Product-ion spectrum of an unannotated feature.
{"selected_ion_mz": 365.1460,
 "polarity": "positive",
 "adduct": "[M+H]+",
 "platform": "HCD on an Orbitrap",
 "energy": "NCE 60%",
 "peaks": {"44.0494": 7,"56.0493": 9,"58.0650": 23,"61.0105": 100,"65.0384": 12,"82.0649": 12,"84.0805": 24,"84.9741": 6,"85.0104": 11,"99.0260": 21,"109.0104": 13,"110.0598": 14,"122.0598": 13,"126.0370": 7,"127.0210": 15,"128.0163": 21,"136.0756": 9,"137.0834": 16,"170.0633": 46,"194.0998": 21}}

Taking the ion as [M+H]+, the neutral mass is 365.1460 - 1.0073 = 364.1387 Da.
50 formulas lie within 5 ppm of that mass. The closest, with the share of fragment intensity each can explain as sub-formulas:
C17H24N4OS2 -1.2 ppm, 100%
C14H22F2N4O3S +1.8 ppm, 100%
C19H25ClN2OS +3.1 ppm, 100%
C18H25N2O2PS +3.5 ppm, 100%
Tied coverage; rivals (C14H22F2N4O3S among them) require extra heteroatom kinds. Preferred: C17H24N4OS2, -1.2 ppm, RDBE 8.
Fragment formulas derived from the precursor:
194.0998 C11H16NS+, loss of C6H9N3OS
137.0834 C8H11NO+, loss of C9H14N3S2
99.0260 C5H7S+, loss of C12H18N4OS
84.0805 C5H10N+, loss of C12H15N3OS2; tetrahydropyridinium (piperidine type)
58.0650 C3H8N+, loss of C14H17N3OS2
Parts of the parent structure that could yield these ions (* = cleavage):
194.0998 *CCN1CCC(c2cccs2)CC1
99.0260 *C(*)c1cccs1
84.0805 *C1CCN(*)CC1
Pretty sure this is CCCc1nnsc1C(=O)NCCN1CCC(c2cccs2)CC1 - formula checks out as C17H24N4OS2.
